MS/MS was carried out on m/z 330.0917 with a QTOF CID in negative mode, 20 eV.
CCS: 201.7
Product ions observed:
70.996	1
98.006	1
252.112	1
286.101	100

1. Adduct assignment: [M-H]-
2. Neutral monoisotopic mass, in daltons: 331.0991
3. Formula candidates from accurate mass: C16H17N3O3S (-0.3 ppm), C10H16F3N3O6 (-0.4 ppm), C9H17N9OS2 (-2.3 ppm), C10H15FN7O3P (+9.6 ppm), C10H17ClF3N5O2 (-10.0 ppm); 67 CHNOPSFCl formulas within 10 ppm
4. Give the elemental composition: C16H17N3O3S
5. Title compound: 6-{[1-(4-methyl-1,3-thiazol-2-yl)cyclopentyl]carbamoyl}pyridine-2-carboxylic acid
6. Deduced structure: Cc1csc(C2(NC(=O)c3cccc(C(=O)O)n3)CCCC2)n1
